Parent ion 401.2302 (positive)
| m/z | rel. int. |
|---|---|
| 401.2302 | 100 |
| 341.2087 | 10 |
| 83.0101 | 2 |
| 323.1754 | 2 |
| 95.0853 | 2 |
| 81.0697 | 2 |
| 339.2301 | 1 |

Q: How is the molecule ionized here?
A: [M+Na]+
Q: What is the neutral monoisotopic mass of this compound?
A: 378.2406
Q: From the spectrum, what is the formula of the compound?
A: C22H34O5
Q: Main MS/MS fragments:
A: 341.2087 C20H30NaO3+
Q: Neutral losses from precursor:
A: C2H4O2 (acetic acid) to 341.2087
Q: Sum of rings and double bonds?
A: 6
Q: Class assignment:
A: Prenol lipids / Diterpenoids
Q: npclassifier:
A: Terpenoids / Diterpenoids
Q: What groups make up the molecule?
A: carboxylic acid, ester
Q: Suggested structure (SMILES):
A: C1CC(C)(CC(=O)O)OC12C(COC(C)=O)=CCC1C(C)(C)CCCC12C
Q: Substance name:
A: 17-Acetoxygrindelic acid
Q: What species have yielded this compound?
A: Grindelia hirsutula, Grindelia camporum, Grindelia stricta, Grindelia squarrosa and others
Q: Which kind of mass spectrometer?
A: Orbitrap ID-X, MSn scans merged into one pseudo-MS2
Q: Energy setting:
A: merged NCE 20/40/45/60
